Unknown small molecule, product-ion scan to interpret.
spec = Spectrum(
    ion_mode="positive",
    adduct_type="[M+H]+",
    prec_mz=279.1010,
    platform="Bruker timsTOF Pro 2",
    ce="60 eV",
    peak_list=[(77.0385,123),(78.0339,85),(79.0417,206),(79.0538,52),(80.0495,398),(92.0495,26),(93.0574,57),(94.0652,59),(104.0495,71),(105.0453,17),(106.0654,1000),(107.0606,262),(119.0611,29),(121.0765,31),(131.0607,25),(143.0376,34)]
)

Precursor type [M+H]+; M(neutral) = 279.1010 - 1.0073 = 278.0937 Da.
33 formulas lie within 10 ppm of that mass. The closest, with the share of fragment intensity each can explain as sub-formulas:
C13H15ClN4O +1.0 ppm, 100%
C12H15N4O2P +1.7 ppm, 100%
C11H11FN6O2 +3.5 ppm, 100%
C11H14N6OS -4.5 ppm, 100%
C14H10N6O +7.6 ppm, 100%
Both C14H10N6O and C13H15ClN4O rationalize the MS/MS pattern to the same extent, and the correct formula is C13H15ClN4O (+1.0 ppm, RDBE 8).
Given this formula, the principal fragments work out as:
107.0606 C6H7N2+, loss of C7H9ClN2O
80.0495 C5H6N+, loss of C8H10ClN3O
79.0417 C5H5N+, loss of C8H11ClN3O
78.0339 C5H4N+, loss of C8H12ClN3O
77.0385 C6H5+, loss of C7H11ClN4O
Bond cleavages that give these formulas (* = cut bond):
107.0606 *NCc1ccncc1
80.0495 *c1ccncc1
79.0417 *c1ccncc1
78.0339 *c1ccncc1
Annotation: Cc1nn(CC(=O)NCc2ccncc2)c(C)c1Cl, C13H15ClN4O
